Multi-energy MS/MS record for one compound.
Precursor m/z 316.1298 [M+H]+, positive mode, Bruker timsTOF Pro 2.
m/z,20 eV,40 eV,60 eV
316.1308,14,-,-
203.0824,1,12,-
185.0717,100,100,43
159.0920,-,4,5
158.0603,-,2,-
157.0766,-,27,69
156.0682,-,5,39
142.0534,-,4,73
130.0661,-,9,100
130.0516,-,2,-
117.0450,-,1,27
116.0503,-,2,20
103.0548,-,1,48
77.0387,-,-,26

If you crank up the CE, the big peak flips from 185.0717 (C11H9N2O+) to 130.0661 (C9H8N+).
Composition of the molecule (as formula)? C16H17N3O4. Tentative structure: Cc1cnn(-c2ccc(C(=O)N3CCOCC3C(=O)O)cc2)c1.
